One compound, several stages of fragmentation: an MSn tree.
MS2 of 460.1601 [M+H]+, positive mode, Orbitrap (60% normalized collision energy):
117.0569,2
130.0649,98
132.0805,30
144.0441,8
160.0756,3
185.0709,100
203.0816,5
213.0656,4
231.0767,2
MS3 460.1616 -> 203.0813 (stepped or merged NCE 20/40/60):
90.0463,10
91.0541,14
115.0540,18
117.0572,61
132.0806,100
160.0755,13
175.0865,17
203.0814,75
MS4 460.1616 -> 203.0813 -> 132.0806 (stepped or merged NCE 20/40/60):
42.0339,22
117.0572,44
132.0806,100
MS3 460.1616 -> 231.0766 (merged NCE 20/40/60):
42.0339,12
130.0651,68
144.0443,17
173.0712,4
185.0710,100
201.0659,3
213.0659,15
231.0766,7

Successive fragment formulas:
C24H22N5O5+ -(C13H11N3O3)-> C11H11N2O2+ -(C2HNO2)-> C9H10N+
C24H22N5O5+ -(C12H11N3O2)-> C12H11N2O3+
{"formula": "C24H21N5O5", "smiles": "CC1(c2cccc(CNC(=O)CN3C(=O)Cn4c(cc5ccccc54)C3=O)c2)NC(=O)NC1=O"}
